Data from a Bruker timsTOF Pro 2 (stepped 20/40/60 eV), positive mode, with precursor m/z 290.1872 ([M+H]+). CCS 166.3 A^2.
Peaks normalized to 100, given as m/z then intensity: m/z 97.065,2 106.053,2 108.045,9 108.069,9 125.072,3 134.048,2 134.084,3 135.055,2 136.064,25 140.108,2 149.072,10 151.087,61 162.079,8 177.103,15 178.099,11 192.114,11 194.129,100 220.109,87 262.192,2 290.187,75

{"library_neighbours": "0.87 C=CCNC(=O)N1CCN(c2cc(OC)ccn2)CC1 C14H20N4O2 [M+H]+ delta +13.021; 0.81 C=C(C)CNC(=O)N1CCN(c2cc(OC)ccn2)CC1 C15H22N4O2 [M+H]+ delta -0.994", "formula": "C16H23N3O2", "smiles": "COc1ccc(N2CCN(C(=O)C(C)C3CC3)CC2)nc1"}
